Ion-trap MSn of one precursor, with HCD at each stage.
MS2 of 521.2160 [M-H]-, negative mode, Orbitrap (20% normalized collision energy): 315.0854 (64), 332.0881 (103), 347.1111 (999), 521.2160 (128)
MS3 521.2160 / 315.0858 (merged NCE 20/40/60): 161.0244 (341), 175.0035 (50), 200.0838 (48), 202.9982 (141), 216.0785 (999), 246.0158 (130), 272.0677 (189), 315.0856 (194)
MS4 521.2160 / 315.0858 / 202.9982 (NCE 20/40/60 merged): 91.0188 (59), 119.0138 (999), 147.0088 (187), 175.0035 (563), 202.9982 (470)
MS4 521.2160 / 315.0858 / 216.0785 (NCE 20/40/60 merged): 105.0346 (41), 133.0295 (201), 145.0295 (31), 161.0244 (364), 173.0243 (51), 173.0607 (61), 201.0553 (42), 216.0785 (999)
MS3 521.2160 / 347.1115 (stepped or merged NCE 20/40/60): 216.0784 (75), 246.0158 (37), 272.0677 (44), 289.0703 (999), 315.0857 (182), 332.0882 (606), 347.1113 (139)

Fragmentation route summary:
C30H33O8-, minus C13H18O2 gives C17H15O6-, minus C4H3O3 gives C13H12O3-
C30H33O8-, minus C12H14O gives C18H19O7-
Determine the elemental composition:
C30H34O8
Proposed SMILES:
COC(=O)C1(Cc2ccc(O)c(CC=C(C)C)c2)OC(=O)C(OC)=C1c1cc(O)c(O)c(CC=C(C)C)c1
